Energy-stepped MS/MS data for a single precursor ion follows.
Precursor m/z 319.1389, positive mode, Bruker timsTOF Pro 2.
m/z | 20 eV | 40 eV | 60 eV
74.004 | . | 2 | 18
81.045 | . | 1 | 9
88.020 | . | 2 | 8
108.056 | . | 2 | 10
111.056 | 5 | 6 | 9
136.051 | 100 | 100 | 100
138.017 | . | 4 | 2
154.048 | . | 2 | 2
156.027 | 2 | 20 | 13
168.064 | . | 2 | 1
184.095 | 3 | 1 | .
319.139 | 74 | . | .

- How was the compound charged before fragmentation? [M+H]+
- What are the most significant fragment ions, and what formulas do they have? 156.027 C4H5F3NO2+; 136.051 C6H6N3O+
- Elemental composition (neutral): C13H17F3N4O2
- Which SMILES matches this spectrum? Cc1nnccc1NC(=O)N1CC(C(F)(F)F)OC(C)(C)C1
